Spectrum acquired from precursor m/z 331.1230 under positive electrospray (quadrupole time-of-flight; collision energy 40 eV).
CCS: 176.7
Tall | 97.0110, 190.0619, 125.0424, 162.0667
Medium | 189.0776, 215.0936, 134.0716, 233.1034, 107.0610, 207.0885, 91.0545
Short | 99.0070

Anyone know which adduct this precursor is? [M+H]+
Which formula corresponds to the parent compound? C16H18N4O2S
Putative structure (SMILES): Cc1cc(C(=O)NC(C)Cc2cccs2)c2c(=O)[nH]n(C)c2n1
